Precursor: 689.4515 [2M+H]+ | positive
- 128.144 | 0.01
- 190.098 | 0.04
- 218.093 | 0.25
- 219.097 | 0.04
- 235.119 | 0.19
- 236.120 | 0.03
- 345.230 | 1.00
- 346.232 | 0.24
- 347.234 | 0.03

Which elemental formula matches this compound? C19H28N4O2
What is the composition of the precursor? C38H57N8O4+
Top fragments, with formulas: 345.230 C19H29N4O2+; 235.119 C11H15N4O2+; 218.093 C11H12N3O2+
Structure, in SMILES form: Cc1nc(C#N)c(N2CCC(C(=O)NC3CCCC(C)CC3)CC2)o1
MS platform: Bruker timsTOF Pro 2
Collision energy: 40 eV
Collision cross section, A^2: 279.9
